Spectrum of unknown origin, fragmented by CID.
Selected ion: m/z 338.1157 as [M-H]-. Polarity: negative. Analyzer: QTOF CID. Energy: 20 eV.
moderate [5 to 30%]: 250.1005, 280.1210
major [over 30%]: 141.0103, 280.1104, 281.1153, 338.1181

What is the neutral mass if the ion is [M-H]-? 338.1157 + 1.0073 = 339.1230 Da.
59 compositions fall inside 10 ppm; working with C17H22ClNO4 (-2.2 ppm; RDBE 7).
Proposed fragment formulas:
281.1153 C15H20ClNO2-, loss of C2HO2
280.1104 C15H19ClNO2-, loss of C2H2O2
250.1005 C14H17ClNO-, loss of C3H4O3
141.0103 C7H6ClO-, loss of C10H15NO3
The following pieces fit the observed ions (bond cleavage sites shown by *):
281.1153 *C1CC(*)C(CNC(=O)COc2ccc(Cl)cc2C)C1
280.1104 *C1CC(*)C(CNC(=O)COc2ccc(Cl)cc2C)C1
141.0103 *Oc1ccc(Cl)cc1C
Conclusion: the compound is Cc1cc(Cl)ccc1OCC(=O)NCC1CC2CC1C(O)C2O, formula C17H22ClNO4.
Remember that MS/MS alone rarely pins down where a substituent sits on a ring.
